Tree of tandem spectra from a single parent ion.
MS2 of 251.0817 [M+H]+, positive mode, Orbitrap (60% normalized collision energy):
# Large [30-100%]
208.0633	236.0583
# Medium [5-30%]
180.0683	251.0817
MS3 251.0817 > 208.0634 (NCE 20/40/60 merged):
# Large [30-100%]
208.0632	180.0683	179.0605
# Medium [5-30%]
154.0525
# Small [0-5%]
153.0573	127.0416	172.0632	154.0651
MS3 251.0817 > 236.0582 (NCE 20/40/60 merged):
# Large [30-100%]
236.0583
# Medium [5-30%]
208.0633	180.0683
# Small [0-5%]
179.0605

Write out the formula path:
C15H11N2O2+ -(C2H3O)-> C13H8N2O+
C15H11N2O2+ -(CH3)-> C14H8N2O2+
FORMULA	C15H10N2O2
SMILES	COc1ccc2c3ccnc4ccc(=O)n(c2c1)c43
NAME	9-Methoxycanthin-6-one
